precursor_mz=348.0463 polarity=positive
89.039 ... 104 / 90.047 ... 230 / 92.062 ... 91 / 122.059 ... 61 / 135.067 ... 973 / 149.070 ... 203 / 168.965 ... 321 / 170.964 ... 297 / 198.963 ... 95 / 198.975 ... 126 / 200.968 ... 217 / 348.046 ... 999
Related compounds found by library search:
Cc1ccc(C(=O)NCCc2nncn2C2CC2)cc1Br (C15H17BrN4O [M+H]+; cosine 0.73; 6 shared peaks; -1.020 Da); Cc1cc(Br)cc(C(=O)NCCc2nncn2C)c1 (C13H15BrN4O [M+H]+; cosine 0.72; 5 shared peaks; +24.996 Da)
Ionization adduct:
[M+H]+
Elemental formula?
C14H14BrN5O
Determine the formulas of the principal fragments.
198.975 C8H8BrO+, 168.965 C7H6Br+, 135.067 C6H7N4+, 92.062 C7H8+, 90.047 C7H6+, 89.039 C7H5+
Structural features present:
methoxy, benzene ring, aryl bromide
Structure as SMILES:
COc1ccc(Br)cc1CNc1ccc2nnc(C)n2n1
Instrument:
Bruker timsTOF Pro 2
Energy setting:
stepped 20/40/60 eV
CCS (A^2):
172.6
